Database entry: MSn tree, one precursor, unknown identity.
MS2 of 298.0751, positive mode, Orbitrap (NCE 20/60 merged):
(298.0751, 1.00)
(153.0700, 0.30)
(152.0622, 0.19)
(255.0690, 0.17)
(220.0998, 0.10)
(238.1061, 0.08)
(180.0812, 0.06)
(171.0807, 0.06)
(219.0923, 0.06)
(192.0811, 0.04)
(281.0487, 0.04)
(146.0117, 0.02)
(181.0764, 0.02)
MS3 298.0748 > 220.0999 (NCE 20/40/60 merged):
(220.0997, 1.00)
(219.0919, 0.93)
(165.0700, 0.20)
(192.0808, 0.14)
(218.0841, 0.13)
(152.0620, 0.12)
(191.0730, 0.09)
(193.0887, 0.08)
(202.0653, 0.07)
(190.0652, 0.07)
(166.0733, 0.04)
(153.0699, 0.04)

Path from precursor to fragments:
C16H13ClN3O+ -(CHClNO)-> C15H12N2+
{"adduct": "[M+H]+", "formula": "C16H12ClN3O", "smiles": "c1c(Cl)c(N)nc(=O)n1-c1cccc(-c2ccccc2)c1"}
